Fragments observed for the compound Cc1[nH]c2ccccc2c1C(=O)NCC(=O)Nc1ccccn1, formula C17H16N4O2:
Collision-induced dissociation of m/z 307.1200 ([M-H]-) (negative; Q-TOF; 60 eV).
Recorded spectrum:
91.0283,22
93.0463,960 = C5H5N2-
115.0426,34 = C8H5N-
129.0589,213 = C9H7N-
130.0668,999 = C9H8N-
150.0669,98 = C7H8N3O-
